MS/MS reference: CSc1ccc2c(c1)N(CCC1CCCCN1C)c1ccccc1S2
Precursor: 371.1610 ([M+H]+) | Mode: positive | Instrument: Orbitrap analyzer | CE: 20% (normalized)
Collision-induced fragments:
ABUNDANT, >30% at m/z 98.0960 [C6H12N+],126.1273 [C8H16N+],371.1612 [C21H27N2S2+].
